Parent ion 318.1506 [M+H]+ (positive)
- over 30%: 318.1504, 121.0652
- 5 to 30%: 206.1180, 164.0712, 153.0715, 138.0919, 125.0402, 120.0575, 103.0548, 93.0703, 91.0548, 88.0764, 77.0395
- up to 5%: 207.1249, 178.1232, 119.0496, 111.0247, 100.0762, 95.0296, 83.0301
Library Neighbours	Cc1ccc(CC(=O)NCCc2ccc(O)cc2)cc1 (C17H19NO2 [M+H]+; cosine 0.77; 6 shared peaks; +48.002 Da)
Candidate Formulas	C18H20FNO3 (+1.9 ppm), C16H22F3NS (+2.6 ppm), C12H21FN5O2P (+5.2 ppm), C13H23N3O4S (+7.6 ppm), C16H20ClN5 (+8.2 ppm); 37 CHNOPSFCl formulas within 10 ppm
Formula	C18H20FNO3
Fragments	164.0712 C9H10NO2+; 153.0715 C9H10FO+; 121.0652 C8H9O+
Smiles	c1ccc(OC(CC)C(=O)NCCc2ccccc2O)c(F)c1
Instrument	Bruker timsTOF Pro 2
Collision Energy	stepped 20/40/60 eV
Ccs	172.1
